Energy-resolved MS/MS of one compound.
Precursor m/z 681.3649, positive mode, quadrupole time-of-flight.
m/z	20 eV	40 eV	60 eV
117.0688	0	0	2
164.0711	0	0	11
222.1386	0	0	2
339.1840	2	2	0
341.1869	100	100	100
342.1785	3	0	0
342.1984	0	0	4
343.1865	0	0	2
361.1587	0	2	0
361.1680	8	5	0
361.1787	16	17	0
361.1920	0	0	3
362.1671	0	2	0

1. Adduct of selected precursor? [2M+H]+
2. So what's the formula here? C20H24N2O3
3. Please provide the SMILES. CC(C)c1cc(C(=O)N2CCOC(Cc3ccccc3)C2)cc(O)n1
